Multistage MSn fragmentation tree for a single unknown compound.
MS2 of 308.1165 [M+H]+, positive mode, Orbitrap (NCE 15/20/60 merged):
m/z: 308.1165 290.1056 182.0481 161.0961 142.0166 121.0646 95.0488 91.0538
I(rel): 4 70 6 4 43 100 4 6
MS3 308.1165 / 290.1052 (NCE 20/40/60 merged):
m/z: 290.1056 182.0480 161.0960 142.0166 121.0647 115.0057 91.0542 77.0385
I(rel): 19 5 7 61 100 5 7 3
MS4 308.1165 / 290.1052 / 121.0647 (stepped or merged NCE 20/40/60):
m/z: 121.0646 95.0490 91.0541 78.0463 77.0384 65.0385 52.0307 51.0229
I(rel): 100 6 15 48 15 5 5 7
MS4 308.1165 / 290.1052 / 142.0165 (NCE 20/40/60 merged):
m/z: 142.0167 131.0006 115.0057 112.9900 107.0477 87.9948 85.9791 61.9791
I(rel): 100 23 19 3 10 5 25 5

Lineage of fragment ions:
C15H19ClN3O2+, minus H2O gives C15H17ClN3O+, minus C7H8ClN3 gives C8H9O+
C15H19ClN3O2+, minus H2O gives C15H17ClN3O+, minus C10H12O gives C5H5ClN3+
Question: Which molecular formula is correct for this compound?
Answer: C15H18ClN3O2
Question: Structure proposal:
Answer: COc1ccc(CC(C)(O)CNc2ncc(Cl)cn2)cc1
Question: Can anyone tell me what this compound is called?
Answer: 1-[(5-Chloropyrimidin-2-yl)amino]-3-(4-methoxyphenyl)-2-methylpropan-2-ol
